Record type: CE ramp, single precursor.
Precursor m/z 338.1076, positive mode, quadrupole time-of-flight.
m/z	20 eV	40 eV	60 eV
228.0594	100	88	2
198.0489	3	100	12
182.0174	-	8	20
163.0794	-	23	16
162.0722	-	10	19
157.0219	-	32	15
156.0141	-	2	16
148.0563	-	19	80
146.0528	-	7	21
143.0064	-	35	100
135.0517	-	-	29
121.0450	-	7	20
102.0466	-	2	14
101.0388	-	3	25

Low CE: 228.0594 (C11H12ClFNO+) most intense. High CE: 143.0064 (C7H5ClF+) most intense.
Q: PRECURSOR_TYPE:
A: [M+H]+
Q: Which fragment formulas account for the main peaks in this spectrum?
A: 228.0594 C11H12ClFNO+, 198.0489 C10H10ClFN+, 182.0174 C9H6ClFN+, 163.0794 C10H10FN+, 162.0722 C10H9FN+, 157.0219 C8H7ClF+, 156.0141 C8H6ClF+, 148.0563 C9H7FN+
Q: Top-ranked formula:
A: C16H17ClFN3O2
Q: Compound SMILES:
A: Fc1ccc(C2CN(Cc3noc(C4CC4)n3)CCO2)cc1Cl
